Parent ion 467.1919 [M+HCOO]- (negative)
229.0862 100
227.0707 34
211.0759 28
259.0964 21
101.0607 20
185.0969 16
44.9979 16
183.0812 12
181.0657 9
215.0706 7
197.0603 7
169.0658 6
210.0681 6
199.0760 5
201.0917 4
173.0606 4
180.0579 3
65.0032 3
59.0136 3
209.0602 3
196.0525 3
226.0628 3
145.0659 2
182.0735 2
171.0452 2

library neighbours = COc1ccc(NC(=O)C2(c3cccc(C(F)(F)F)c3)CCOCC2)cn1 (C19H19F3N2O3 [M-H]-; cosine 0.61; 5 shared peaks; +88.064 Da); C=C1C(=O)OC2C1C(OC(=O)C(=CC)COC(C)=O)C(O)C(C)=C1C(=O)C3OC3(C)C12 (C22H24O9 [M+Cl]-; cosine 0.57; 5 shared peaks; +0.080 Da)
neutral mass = 422.1941
candidate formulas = C17H35N4O2PS2 (-0.5 ppm), C22H30O8 (-0.9 ppm), C17H33F3O6S (-3.1 ppm); 65 CHNOPSFCl formulas within 5 ppm
formula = C22H30O8
np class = Terpenoids / Sesquiterpenoids
smiles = C=C1C(=O)OC2C=C(CO)CCC=C(CO)C(OC(C)=O)C(OC(=O)C(C)CC)C12
instrument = Orbitrap ID-X, MSn scans merged into one pseudo-MS2
collision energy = NCE 15/20/40/60 merged
